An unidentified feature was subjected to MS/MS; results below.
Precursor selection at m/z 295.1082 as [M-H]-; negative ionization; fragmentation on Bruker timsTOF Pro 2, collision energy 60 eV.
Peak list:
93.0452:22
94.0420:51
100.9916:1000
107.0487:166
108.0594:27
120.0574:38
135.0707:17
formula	C12H17ClN6O
smiles	COC1CN(CCn2cc(Cl)cn2)CC1c1c[nH]nn1
